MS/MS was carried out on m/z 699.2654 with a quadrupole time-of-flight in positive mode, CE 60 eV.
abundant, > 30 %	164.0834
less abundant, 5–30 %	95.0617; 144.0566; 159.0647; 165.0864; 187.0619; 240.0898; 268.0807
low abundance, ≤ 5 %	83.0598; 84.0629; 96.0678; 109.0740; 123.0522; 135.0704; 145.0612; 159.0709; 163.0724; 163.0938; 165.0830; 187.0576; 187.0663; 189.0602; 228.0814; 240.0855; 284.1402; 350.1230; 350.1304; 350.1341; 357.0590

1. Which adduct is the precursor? [2M+H]+
2. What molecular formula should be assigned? C17H15N7O2
3. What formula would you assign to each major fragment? 187.0619 C9H7N4O+; 164.0834 C8H10N3O+; 95.0617 C5H7N2+
4. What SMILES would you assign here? Cc1cnn(Cc2cc(C(=O)Nc3cccc(-c4nnc[nH]4)c3)no2)c1
